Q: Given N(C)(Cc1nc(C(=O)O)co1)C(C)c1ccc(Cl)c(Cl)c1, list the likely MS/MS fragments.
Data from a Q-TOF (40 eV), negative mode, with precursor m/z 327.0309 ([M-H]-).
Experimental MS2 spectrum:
M/Z  relative abundance
283.043  14
239.996  3
217.023  4
217.018  6
212.002  12
200.006  3
191.013  4
183.973  2
176.028  16
172.994  28
171.984  3
168.069  3
144.962  6
138.023  3
137.072  100
122.048  11
111.055  12
109.040  10
95.025  3
Collision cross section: 184.0
